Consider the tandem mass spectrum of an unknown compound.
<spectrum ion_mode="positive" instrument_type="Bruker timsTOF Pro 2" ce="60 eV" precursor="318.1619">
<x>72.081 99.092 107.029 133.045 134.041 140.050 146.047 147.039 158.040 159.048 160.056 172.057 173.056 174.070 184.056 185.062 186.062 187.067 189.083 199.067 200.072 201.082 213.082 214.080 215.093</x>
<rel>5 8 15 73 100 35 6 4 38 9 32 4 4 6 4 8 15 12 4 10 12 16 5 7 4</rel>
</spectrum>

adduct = [M+H]+
formula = C17H20FN3O2
smiles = CCN1CCN(c2cc(COC)nc3ccc(F)cc23)CC1=O
